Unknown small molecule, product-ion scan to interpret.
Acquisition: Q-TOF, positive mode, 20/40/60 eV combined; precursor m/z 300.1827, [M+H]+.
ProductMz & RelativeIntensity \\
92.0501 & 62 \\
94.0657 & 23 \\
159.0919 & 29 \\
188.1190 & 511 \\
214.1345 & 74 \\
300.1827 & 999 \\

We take [M+H]+, so the intact neutral weighs 300.1827 - 1.0073 = 299.1754 Da.
Candidate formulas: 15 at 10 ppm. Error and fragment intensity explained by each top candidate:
C13H22FN5O2 -1.1 ppm, 96%
C16H21N5O +2.7 ppm, 100%
C14H26N3O2P -2.8 ppm, 12%
C16H29NS2 +4.3 ppm, 12%
C15H25NO5 +7.2 ppm, 12%
Fragment-based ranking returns C16H21N5O; error = +2.7 ppm, RDBE = 9.
Observed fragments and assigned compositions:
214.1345 C13H16N3+, loss of C3H6N2O
188.1190 C11H14N3+, loss of C5H8N2O
92.0501 C6H6N+, loss of C10H16N4O
Explained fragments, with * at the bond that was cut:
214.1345 *C1CN(c2cc(C3CC3)nc(C3CC3)n2)C1
Answer: C16H21N5O, O=C1NCCN1C1CN(c2cc(C3CC3)nc(C3CC3)n2)C1
